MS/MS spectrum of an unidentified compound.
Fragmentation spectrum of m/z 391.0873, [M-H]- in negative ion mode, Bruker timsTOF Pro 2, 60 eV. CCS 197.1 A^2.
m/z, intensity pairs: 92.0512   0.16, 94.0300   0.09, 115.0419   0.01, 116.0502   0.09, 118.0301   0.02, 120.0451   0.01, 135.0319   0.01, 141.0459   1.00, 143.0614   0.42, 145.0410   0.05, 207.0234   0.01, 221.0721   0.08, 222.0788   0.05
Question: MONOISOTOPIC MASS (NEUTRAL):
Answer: 392.0943
Question: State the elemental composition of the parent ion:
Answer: C20H15N4O3S-
Question: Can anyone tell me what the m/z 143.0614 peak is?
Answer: C9H7N2-
Question: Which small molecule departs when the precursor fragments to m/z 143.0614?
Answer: C11H8N2O3S
Question: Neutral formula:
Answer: C20H16N4O3S
Question: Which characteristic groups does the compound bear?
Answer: aniline nitrogen; sulfonamide; benzene ring; pyridine; pyrazole
Question: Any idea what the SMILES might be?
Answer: O=S(=O)(Nc1ccc(Oc2ccncc2)cc1)c1cnn(-c2ccccc2)c1
